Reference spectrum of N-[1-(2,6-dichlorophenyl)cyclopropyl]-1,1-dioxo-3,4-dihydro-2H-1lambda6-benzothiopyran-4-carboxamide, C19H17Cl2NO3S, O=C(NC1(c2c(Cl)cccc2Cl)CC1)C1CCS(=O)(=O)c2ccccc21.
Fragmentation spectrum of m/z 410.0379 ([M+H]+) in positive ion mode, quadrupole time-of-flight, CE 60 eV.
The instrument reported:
91.0554: 31 = C7H7+;
115.0553: 84 = C9H7+;
116.0629: 100 = C9H8+;
117.0705: 42 = C9H9+;
123.0274: 2 = C7H7S+;
131.0738: 4 = C9H9N+;
134.0194: 27 = C8H6S+;
135.0275: 41 = C8H7S+;
149.0162: 23 = C9H6Cl+;
150.0237: 30 = C4H8NO3S+;
151.0230: 21 = C8H7OS+;
158.9770: 2 = C7H5Cl2+;
163.0221: 8 = C9H7OS+;
181.0324: 7 = C9H9O2S+;
184.9915: 3;
202.0198: 7 = C9H10Cl2N+
Ion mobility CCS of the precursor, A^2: 182.5
